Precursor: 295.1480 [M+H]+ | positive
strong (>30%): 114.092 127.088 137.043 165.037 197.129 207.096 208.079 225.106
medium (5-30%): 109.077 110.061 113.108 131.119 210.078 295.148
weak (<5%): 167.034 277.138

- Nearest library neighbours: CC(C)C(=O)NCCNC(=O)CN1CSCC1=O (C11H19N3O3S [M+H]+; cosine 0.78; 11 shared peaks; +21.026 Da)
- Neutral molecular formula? C15H22N2O2S
- Does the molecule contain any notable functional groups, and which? amide; thiophene
- Give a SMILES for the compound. Cc1ccc(C2CC2C(=O)NCCNC(=O)C(C)C)s1
- Which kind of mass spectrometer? Bruker timsTOF Pro 2
- CE: 20 eV
- Collision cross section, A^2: 169.3
